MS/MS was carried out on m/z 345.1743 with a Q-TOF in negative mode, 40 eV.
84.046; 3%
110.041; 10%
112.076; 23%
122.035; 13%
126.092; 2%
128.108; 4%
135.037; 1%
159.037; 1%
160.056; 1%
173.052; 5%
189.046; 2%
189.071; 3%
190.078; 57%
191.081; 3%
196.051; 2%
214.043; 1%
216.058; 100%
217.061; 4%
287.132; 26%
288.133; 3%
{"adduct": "[M-H]-", "neutral_mass": "346.1805", "formula": "C18H23FN4O2", "fragments": "287.132 C15H16FN4O-; 216.058 C11H7FN3O-; 190.078 C10H9FN3-; 122.035 C5H4N3O-; 112.076 C6H10NO-", "groups": "alcohol; urea; benzene ring; pyrrolidine; pyrazole; aryl fluoride", "smiles": "Cc1cc(NC(=O)N2CCCC2C(C)(C)O)nn1-c1cccc(F)c1"}
